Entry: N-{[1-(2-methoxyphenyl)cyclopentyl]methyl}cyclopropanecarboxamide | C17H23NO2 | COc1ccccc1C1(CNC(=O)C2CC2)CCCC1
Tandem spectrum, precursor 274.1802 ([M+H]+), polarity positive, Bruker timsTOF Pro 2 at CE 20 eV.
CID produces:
LOW ABUNDANCE [<5%]:
98.0604, 91.0545
LESS ABUNDANT [5-30%]:
206.1548, 189.1280, 98.0967, 86.0602
ABUNDANT [>30%]:
274.1807, 166.1233, 121.0653
Ion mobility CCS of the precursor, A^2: 161.4
